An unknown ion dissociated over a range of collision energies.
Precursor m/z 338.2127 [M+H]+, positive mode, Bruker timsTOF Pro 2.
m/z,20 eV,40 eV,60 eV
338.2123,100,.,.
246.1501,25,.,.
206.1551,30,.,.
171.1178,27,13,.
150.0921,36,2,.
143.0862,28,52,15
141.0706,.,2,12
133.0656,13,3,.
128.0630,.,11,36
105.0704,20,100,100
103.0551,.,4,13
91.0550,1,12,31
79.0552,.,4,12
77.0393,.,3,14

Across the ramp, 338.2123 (C22H28NO2+) is the base peak at the low end and 105.0704 (C8H9+) at the high end.
{"formula": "C22H27NO2", "smiles": "Cc1ccccc1C1(CNC(=O)CCc2ccccc2)CCOCC1"}
